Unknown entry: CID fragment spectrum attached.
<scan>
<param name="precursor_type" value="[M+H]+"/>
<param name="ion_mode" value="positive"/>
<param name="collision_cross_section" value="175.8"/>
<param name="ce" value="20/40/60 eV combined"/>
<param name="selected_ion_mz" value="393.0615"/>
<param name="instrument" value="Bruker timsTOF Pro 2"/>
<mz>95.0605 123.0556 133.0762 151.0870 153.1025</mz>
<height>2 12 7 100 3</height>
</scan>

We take [M+H]+, so the intact neutral weighs 393.0615 - 1.0073 = 392.0542 Da.
The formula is C18H18BrFN2O2 (+1.7 ppm, RDBE 10).
Peak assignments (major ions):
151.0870 C8H11N2O+, loss of C10H8BrFO
133.0762 C8H9N2+, loss of C10H10BrFO2
123.0556 C6H7N2O+, loss of C12H12BrFO
Product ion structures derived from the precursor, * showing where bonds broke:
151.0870 *N1CCCc2cc[nH]c(=O)c21
Identification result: 1-[3-(3-bromo-4-fluorophenyl)butanoyl]-1,2,3,4,7,8-hexahydro-1,7-naphthyridin-8-one (C18H18BrFN2O2) with SMILES CC(CC(=O)N1CCCc2cc[nH]c(=O)c21)c1ccc(F)c(Br)c1.
